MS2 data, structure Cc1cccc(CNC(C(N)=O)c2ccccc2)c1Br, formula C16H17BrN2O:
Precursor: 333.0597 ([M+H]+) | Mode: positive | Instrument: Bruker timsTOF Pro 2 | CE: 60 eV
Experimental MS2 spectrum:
Major, above 30% of base peak	77.0394, 78.0475, 103.0550, 104.0624, 182.9810
Moderate, 5-30%	106.0659
Minor, below 5%	102.0473
Collision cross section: 164.8
